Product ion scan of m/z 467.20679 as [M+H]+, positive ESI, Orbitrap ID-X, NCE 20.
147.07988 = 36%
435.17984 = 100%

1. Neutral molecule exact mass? 466.1992
2. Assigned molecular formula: C27H30O7
3. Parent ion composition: C27H31O7+
4. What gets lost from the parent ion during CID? CH4O (methanol) to 435.17984
5. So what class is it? Prenol lipids
6. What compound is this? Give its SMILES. C12CC(c3ccoc3)C(C)=C1C1(C)C(O2)C2OC(=O)C3(C)C=CC(=O)C(C)(C23)C1CC(=O)OC
7. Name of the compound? Nimbolide
8. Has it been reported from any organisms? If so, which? Azadirachta indica, Azadirachta excelsa
